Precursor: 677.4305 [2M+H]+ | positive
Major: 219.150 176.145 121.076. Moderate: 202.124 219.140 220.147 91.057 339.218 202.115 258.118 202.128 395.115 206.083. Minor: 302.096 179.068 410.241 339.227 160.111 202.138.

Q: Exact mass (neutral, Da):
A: 338.2107
Q: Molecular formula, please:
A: C20H26N4O
Q: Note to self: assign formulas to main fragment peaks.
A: 339.218 C20H27N4O+, 219.150 C13H19N2O+, 202.124 C13H16NO+, 176.145 C12H18N+, 121.076 C7H9N2+
Q: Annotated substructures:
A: urea; benzene ring; piperidine; pyrazole
Q: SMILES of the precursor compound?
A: CC1(c2ccccc2)CCCN(C(=O)NC2CCCc3cn[nH]c32)C1
Q: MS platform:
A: Bruker timsTOF Pro 2
Q: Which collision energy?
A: 60 eV
Q: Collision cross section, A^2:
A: 254.2
